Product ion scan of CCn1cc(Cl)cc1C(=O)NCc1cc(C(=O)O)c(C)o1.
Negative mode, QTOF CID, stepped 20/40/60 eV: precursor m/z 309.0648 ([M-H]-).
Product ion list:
DOMINANT (30-100%):
265.0754; 99.9965; 209.0490
INTERMEDIATE (5-30%):
309.0657; 237.0437; 136.0402; 110.0613; 108.0457; 221.0853; 181.0171; 171.0327; 156.0217
MINOR (0-5%):
143.0017; 237.0812; 177.0216; 93.0350; 192.0455; 247.0649; 236.0361
CCS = 185.4
